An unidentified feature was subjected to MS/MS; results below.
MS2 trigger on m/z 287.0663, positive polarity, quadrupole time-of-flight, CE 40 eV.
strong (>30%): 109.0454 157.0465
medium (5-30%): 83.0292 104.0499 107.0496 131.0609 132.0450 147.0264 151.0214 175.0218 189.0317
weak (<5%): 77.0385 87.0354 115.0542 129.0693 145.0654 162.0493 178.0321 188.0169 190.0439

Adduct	[M+H]+
Formula	C12H12F2N2O2S
Smiles	c1(OC(F)F)cccc(CSCc2nnc(C)o2)c1
Name	2-[({[3-(difluoromethoxy)phenyl]methyl}sulfanyl)methyl]-5-methyl-1,3,4-oxadiazole
